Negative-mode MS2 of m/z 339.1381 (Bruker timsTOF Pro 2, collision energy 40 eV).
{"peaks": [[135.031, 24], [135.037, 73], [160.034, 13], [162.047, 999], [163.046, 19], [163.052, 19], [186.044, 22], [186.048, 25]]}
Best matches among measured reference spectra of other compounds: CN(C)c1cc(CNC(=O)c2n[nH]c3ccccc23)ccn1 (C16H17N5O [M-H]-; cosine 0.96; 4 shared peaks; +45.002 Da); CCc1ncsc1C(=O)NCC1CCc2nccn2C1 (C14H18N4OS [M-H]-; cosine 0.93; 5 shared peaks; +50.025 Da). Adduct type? [M-H]-. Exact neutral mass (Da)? 340.1448. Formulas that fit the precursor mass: C17H17FN6O (+1.7 ppm), C17H25FN2S2 (+3.1 ppm), C16H27ClF2OS (+4.3 ppm); 59 CHNOPSFCl formulas within 10 ppm. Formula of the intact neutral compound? C17H17FN6O. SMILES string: CN1C(=O)CC(Nc2ncnc3ccc(F)cc23)C1c1ccnn1C. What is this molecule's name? (4R,5R)-4-[(6-fluoroquinazolin-4-yl)amino]-1-methyl-5-(1-methyl-1H-pyrazol-5-yl)pyrrolidin-2-one.
